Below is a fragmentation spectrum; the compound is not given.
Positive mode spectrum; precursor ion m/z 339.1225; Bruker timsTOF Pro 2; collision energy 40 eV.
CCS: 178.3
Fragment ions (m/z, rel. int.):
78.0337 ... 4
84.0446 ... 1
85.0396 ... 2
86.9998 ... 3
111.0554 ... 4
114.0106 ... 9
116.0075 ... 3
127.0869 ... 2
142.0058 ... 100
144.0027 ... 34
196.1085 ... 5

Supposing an [M+H]+ ion, M works out to 339.1225 - 1.0073 = 338.1152 Da.
Mass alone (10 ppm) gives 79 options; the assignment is C15H19ClN4O3, error +1.9 ppm, RDBE 8.
Working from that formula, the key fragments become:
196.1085 C9H14N3O2+, loss of C6H6ClNO
142.0058 C6H5ClNO+, loss of C9H15N3O2
114.0106 C5H5ClN+, loss of C10H15N3O3
111.0554 C5H7N2O+, loss of C10H13ClN2O2
78.0337 C5H4N+, loss of C10H16ClN3O3
With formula C15H19ClN4O3, the structure that explains the spectrum is CC(C)c1nnc(C2CN(C(=O)c3cc(Cl)cn3C)CCO2)o1.
